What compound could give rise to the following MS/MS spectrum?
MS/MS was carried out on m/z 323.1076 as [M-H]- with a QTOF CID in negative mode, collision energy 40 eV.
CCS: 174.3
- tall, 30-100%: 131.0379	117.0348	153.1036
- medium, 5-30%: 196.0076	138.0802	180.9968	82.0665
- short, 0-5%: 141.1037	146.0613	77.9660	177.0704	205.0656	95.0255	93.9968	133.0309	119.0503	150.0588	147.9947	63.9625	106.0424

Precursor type [M-H]-; M(neutral) = 323.1076 + 1.0073 = 324.1149 Da.
59 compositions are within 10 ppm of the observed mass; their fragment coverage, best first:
C9H21N6O3PS +4.7 ppm, 99%
C15H20N2O4S +1.5 ppm, 98%
C10H15F3N6O3 -2.8 ppm, 83%
Candidate C15H20N2O4S preferred (+1.5 ppm, RDBE 7); candidates such as C9H21N6O3PS achieve the same coverage only with more heteroatom kinds.
Which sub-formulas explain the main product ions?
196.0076 C8H6NO3S-, loss of C7H13NO
180.9968 C8H5O3S-, loss of C7H14N2O
141.1037 C7H13N2O-, loss of C8H6O3S
117.0348 C8H5O-, loss of C7H14N2O3S
82.0665 C5H8N-, loss of C10H11NO4S
Product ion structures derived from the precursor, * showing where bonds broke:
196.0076 *NS(=O)(=O)c1cc2ccccc2o1
180.9968 *S(=O)(=O)c1cc2ccccc2o1
141.1037 *NC(CC(C)C)C(=O)NC
117.0348 *c1cc2ccccc2o1
Result: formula C15H20N2O4S, SMILES CNC(=O)C(CC(C)C)NS(=O)(=O)c1cc2ccccc2o1
